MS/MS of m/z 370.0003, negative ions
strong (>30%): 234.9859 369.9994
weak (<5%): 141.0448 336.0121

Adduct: [M-H]-
Candidate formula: C17H14BrN3S
Loss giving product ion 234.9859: C7H5NS
Enter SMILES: Cc1c(C(=S)Nc2ccccc2)cnn1-c1ccc(Br)cc1
MS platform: Orbitrap ID-X
CE: NCE 20%
